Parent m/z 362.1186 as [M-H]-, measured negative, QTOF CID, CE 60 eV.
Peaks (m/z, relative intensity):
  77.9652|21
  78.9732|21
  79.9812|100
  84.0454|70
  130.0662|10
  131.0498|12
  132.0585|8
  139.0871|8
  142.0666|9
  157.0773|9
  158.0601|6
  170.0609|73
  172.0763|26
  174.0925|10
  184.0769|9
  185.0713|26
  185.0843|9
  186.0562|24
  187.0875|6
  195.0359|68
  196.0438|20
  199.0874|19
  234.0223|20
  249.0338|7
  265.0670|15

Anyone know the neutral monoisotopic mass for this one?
363.1253
PRECURSOR_FORMULA:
C17H20N3O4S-
Main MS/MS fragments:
170.0609 C11H8NO-, 84.0454 C4H6NO-, 79.9812 H2NO2S-
Propose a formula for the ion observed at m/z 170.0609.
C11H8NO-
If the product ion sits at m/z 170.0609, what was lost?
C6H12N2O3S
Elemental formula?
C17H21N3O4S
From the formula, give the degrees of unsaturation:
9
Does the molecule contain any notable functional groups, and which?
amide; sulfonamide; benzene ring
Resolved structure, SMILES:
NS(=O)(=O)c1cc(C(=O)N2CCN(C(=O)C3CC3)C2)cc2c1CCC2
Name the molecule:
6-(3-cyclopropanecarbonylimidazolidine-1-carbonyl)-2,3-dihydro-1H-indene-4-sulfonamide
